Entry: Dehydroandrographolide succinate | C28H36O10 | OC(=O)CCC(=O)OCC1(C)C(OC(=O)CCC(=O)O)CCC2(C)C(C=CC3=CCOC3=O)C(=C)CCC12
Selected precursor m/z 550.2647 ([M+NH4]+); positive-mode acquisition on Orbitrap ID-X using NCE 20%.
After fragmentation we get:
strong (>30%): 297.1850 [C20H25O2+]
medium (5-30%): 241.1220 [C16H17O2+] 227.1069 [C15H15O2+] 203.1064 [C13H15O2+] 133.1008 [C10H13+] 109.1011 [C8H13+]
